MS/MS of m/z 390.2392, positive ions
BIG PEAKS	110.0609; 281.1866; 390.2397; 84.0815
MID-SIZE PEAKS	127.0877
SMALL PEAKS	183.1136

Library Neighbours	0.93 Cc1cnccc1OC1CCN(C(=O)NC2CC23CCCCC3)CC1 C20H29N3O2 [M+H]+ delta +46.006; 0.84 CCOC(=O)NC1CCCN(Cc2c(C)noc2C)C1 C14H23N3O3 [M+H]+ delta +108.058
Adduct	[M+H]+
Neutral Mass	389.2315
Formula	C21H31N3O4
Diagnostic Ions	84.0815 = tetrahydropyridinium (piperidine type)
Smiles	Cc1cnccc1OC1CCN(C(=O)NC2CCOC3(CCOCC3)C2)CC1
Instrument	Bruker timsTOF Pro 2
Collision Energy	stepped 20/40/60 eV
Ccs	207.0
